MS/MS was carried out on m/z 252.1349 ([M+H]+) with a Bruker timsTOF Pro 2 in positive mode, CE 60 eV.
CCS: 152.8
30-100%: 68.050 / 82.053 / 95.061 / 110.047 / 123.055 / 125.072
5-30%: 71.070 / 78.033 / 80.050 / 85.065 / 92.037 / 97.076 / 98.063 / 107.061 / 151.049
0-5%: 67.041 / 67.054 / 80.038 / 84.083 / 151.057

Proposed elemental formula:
C12H17N3O3
Precursor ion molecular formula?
C12H18N3O3+
What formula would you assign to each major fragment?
125.072 C6H9N2O+, 110.047 C5H6N2O+, 95.061 C5H7N2+
Rings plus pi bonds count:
6
Structure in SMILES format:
N(C(=O)NCC1CCCO1)c1cccn(C)c1=O
